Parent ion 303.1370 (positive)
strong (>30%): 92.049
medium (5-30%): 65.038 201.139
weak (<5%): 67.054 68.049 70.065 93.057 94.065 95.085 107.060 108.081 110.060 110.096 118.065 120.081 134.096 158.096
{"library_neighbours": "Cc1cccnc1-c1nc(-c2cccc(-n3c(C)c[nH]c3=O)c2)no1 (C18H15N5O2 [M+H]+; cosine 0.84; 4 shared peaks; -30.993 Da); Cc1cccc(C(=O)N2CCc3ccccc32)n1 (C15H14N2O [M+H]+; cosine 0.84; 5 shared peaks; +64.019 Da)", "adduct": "[M+H]+", "formula": "C16H19ClN4", "fragments": "201.139 C13H17N2+, 92.049 C6H6N+, 65.038 C5H5+", "rdbe": "9", "smiles": "Clc1cnn(C2CC3CCC(C2)N3Cc2cccnc2)c1", "instrument": "Orbitrap ID-X", "collision_energy": "NCE 60%"}
